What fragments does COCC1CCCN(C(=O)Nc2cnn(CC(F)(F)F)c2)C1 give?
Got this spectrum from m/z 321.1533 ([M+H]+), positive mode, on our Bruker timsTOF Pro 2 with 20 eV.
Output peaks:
[96.0810, 3] C6H10N+ | [98.0967, 11] C6H12N+ | [102.0552, 23] | [124.0760, 9] C7H10NO+ | [130.1229, 14] C7H16NO+ | [156.1023, 100] C8H14NO2+ | [289.1274, 19] C12H16F3N4O+ | [321.1537, 63] C13H20F3N4O2+
Ion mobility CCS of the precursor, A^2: 168.7
